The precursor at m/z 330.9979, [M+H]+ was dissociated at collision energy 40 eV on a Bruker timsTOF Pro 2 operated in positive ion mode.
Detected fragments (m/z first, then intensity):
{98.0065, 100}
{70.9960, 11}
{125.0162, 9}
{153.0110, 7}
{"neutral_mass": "329.9900", "formula": "C12H11ClN2O3S2", "rdbe": "8", "name": "5-chloro-N-[(1,3-thiazol-4-yl)methyl]-2,3-dihydro-1-benzofuran-7-sulfonamide", "smiles": "O=S(=O)(NCc1cscn1)c1cc(Cl)cc2c1OCC2"}
